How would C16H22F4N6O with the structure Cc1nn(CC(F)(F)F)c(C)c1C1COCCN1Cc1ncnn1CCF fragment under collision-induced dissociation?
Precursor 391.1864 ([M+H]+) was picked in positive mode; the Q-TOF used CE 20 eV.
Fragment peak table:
391.187 999 C16H23F4N6O+
213.115 597 C9H14FN4O+
276.132 372 C12H17F3N3O+
263.124 218
171.105 179
191.080 64
98.060 43 C5H8NO+
116.062 28 C4H7FN3+
205.095 26 C9H12F3N2+
